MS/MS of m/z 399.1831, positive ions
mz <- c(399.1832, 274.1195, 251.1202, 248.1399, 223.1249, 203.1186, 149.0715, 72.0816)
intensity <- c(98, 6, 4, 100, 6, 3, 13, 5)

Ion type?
[M+H]+
Which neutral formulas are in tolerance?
C13H25ClF2N8O2 (+0.3 ppm), C21H23FN4O3 (+1.0 ppm), C16H30O11 (-7.5 ppm), C18H33Cl2FN2S (+8.2 ppm); 103 CHNOPSFCl formulas within 10 ppm
Provide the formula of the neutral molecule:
C21H23FN4O3
Formula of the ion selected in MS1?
C21H24FN4O3+
Degrees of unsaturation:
12
Give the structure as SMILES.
CCCC(NC(=O)NCc1ccc(F)cc1)C(=O)Nc1ccc2nc(C)oc2c1
Which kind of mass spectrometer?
Bruker timsTOF Pro 2
Which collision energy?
20 eV
Collision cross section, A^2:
196.7
